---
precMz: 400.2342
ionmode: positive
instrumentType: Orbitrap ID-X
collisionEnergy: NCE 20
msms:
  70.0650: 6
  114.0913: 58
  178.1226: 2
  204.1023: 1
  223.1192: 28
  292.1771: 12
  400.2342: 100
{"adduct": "[M+H]+", "formula": "C21H29N5O3", "groups": "methoxy, tertiary amine, urea, benzene ring, morpholine, pyrrolidine, pyrazole", "smiles": "COc1ccc(C2CCCN2C(=O)Nc2cnn(CCN3CCOCC3)c2)cc1"}
